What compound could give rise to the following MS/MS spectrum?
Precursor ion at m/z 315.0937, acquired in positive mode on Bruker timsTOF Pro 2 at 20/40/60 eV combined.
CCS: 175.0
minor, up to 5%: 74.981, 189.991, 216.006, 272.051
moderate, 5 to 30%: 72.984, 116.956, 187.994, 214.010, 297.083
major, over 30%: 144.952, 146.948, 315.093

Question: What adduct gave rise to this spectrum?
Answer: [M+H]+
Question: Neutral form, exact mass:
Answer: 314.0856
Question: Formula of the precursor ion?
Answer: C14H20ClN2O2S+
Question: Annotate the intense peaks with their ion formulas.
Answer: 297.083 C14H18ClN2OS+, 272.051 C12H15ClNO2S+, 214.010 C9H9ClNOS+, 187.994 C7H7ClNOS+, 144.952 C5H2ClOS+, 116.956 C4H2ClS+
Question: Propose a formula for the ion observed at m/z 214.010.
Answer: C9H9ClNOS+
Question: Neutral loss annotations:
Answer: H2O (water) to 297.083
Question: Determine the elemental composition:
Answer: C14H19ClN2O2S
Question: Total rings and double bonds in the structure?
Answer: 6
Question: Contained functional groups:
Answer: amide, alcohol, tertiary amine, piperazine, thiophene, aryl chloride
Question: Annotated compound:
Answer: 2-[4-(5-chlorothiophene-2-carbonyl)piperazin-1-yl]cyclopentan-1-ol
Question: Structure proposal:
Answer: O=C(c1ccc(Cl)s1)N1CCN(C2CCCC2O)CC1
